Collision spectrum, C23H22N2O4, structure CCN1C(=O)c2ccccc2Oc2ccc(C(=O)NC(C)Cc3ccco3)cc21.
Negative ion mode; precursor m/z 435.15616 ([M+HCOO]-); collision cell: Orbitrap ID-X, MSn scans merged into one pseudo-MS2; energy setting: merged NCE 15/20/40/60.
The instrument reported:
389.15046 100 [C23H21N2O4-] / 307.10839 6 [C18H15N2O3-] / 281.09284 6 [C16H13N2O3-] / 256.09735 10 [C15H14NO3-] / 238.08705 41 [C15H12NO2-] / 212.07123 4 [C13H10NO2-] / 210.05581 5 [C13H8NO2-] / 209.04788 16 [C13H7NO2-] / 181.05310 5 [C12H7NO-] / 81.03442 5 [C5H5O-] / 44.99763 75 / 41.99830 11 [CNO-] / 41.00310 2 [C2HO-]
